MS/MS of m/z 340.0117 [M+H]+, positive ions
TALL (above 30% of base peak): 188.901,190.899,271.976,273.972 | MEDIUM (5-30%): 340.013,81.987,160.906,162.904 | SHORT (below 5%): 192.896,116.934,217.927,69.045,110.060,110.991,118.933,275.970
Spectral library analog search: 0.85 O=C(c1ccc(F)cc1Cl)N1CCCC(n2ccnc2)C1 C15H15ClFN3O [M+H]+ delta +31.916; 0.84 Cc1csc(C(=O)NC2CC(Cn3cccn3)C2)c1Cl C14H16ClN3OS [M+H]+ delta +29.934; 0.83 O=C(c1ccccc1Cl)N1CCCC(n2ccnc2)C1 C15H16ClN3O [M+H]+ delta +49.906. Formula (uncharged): C13H14BrN3OS. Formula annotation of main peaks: 271.976 C10H11BrNOS+; 188.901 C5H2BrOS+; 81.987 C4H2S+. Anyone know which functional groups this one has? amide; piperidine; thiophene; imidazole; aryl bromide. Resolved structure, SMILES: O=C(c1csc(Br)c1)N1CCCC(n2ccnc2)C1. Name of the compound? 1-(5-bromothiophene-3-carbonyl)-3-(1H-imidazol-1-yl)piperidine. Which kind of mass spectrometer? Bruker timsTOF Pro 2. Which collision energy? 20/40/60 eV combined. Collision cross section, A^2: 170.9.
